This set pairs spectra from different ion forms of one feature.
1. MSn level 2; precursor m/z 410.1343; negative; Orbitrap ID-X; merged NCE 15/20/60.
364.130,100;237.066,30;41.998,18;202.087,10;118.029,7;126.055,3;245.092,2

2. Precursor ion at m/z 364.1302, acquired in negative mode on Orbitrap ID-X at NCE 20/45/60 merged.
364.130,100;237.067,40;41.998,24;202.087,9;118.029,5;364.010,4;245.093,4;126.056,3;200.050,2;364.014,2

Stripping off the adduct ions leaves 365.1361 from 410.1343 as [M+HCOO]-; 365.1375 from 364.1302 as [M-H]-.
- what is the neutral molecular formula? C20H19N3O4
- Assign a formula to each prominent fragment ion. from the [M-H]- precursor, 237.067 C14H9N2O2-; 126.056 C6H8NO2-; 41.998 CNO-
- Tentative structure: O=C(NC(CO)C1CC1)c1ccc2c(=O)n(-c3ccccc3)c(=O)[nH]c2c1
